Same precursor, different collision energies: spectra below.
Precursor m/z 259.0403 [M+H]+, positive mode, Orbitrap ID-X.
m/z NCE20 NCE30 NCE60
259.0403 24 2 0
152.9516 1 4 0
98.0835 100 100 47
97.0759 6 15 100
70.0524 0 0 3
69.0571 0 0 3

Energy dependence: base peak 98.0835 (C5H10N2+) at low CE -> 97.0759 (C5H9N2+) at high CE.
{"fragments": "98.0835 C5H10N2+; 97.0759 C5H9N2+", "formula": "C11H12Cl2N2O", "smiles": "CC(Oc1c(Cl)cccc1Cl)C1=NCCN1", "name": "Lofexidine"}
